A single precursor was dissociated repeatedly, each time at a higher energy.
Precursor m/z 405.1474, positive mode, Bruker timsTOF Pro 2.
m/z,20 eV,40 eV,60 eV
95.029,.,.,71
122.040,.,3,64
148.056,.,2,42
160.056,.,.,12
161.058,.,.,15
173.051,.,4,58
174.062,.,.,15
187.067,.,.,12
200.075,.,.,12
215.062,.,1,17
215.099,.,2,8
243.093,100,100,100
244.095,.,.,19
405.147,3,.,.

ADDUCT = [M+H]+
FRAGMENTS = 243.093 C14H12FN2O+, 215.062 C12H8FN2O+, 200.075 C12H9FN2+, 187.067 C11H8FN2+, 173.051 C10H6FN2+, 95.029 C6H4F+
FORMULA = C21H17FN6O2
SMILES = O=C(Oc1ccc(-n2cnnn2)cc1)c1nn(-c2ccc(F)cc2)c2c1CCCC2
